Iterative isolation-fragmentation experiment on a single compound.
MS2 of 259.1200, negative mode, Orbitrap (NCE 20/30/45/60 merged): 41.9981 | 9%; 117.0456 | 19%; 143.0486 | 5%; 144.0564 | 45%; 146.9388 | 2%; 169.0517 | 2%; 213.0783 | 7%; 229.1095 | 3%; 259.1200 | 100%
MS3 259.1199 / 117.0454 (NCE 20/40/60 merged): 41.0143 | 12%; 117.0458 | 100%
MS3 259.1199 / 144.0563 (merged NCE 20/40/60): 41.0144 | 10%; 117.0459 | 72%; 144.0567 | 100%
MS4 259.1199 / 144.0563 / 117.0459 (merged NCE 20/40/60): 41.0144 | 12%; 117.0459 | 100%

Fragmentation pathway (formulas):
C13H15N4O2-, minus C5H9NO2 gives C8H6N3-, minus CHN gives C7H5N2-
- In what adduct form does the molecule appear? [M-H]-
- Top-ranked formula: C13H16N4O2
- Output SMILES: CCC(CO)NC(=O)c1ccc2c(N)ncnc2c1
